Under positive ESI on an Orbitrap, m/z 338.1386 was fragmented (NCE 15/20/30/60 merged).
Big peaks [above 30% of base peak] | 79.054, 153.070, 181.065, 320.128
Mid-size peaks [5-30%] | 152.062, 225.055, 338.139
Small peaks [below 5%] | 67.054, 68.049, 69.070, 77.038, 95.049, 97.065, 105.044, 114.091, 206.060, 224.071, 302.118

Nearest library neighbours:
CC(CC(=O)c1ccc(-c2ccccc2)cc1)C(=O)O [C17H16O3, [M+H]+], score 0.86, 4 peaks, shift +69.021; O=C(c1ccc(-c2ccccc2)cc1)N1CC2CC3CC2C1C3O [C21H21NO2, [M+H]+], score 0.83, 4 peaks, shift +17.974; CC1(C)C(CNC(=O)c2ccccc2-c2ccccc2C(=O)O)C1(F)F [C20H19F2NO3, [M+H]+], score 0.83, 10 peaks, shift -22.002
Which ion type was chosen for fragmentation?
[M+H]+
Exact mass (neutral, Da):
337.1314
Candidate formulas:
C20H19NO4 (-0.3 ppm), C15H19F4NO3 (+3.6 ppm), C12H24Cl2F3N3 (+4.1 ppm); 31 CHNOPSFCl formulas within 5 ppm
Which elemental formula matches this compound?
C20H19NO4
Which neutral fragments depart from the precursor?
H2O (water) to 320.128
Anyone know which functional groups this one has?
carboxylic acid; amide; benzene ring
SMILES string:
O=C(O)c1ccccc1-c1ccccc1C(=O)NC1CC2CCC1O2
